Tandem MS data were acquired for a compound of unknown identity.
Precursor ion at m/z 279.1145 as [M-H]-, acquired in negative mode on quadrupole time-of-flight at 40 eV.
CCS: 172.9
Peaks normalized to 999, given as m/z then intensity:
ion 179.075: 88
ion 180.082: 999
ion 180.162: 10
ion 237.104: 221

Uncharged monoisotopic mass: 280.1212. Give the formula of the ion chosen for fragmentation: C17H15N2O2-. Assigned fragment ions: 237.104 C15H13N2O-; 180.082 C13H10N-; 179.075 C13H9N-. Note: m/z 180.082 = C13H10N-. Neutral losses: C2H2O (ketene) to 237.104. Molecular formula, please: C17H16N2O2. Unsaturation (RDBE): 11. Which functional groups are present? amide; benzene ring. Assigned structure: CC(=O)NCC(=O)Nc1ccc2c(c1)Cc1ccccc1-2.
